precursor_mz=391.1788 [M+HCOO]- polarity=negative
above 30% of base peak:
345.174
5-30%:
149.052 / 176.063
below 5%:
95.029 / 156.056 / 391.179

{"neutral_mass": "346.1805", "candidate_formulas": "C18H23FN4O2 (+0.3 ppm), C14H28F2O7 (+0.8 ppm), C11H28F2N6S2 (+6.1 ppm), C18H28F2O2S (+8.1 ppm); 42 CHNOPSFCl formulas within 10 ppm", "formula": "C18H23FN4O2", "smiles": "CC1(C)CC(NC(=O)Nc2cnn(-c3ccccc3F)c2)C(C)(C)O1", "instrument": "Bruker timsTOF Pro 2", "collision_energy": "stepped 20/40/60 eV", "ccs": "200.8"}
